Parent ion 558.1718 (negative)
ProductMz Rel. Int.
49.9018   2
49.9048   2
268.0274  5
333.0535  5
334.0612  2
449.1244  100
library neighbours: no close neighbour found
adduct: [M-H]-
candidate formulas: C16H34F4N7O4PS2 (+0.6 ppm), C30H27ClFN5O3 (+0.8 ppm), C18H33N5O13S (-0.9 ppm), C24H35Cl2F4N3OS (-4.2 ppm); 271 CHNOPSFCl formulas within 5 ppm
formula: C30H27ClFN5O3
rdbe: 19
smiles: c1cc(OCc2cccc(F)c2)c(Cl)cc1Nc1ncnc2ccc(C(C#CC)=NOCC3COCCN3)cc12
name: Epertinib
instrument: Orbitrap ID-X
collision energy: NCE 30%
